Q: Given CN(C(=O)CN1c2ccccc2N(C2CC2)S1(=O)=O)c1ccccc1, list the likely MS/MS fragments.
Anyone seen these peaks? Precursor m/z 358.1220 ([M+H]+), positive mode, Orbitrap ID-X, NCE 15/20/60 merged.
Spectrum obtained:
42.0337 38 C2H4N+
91.0539 182 C7H7+
92.0492 39 C6H6N+
118.0649 27 C8H8N+
119.0601 108 C7H7N2+
120.0805 511 C8H10N+
130.0649 44 C9H8N+
131.0602 288 C8H7N2+
136.0756 37 C8H10NO+
145.0759 27 C9H9N2+
148.0756 88 C9H10NO+
148.0994 21 C9H12N2+
159.0915 999 C10H11N2+
187.0866 106 C11H11N2O+
266.1290 827 C16H16N3O+
294.1604 201 C18H20N3O+
358.1219 198 C18H20N3O3S+
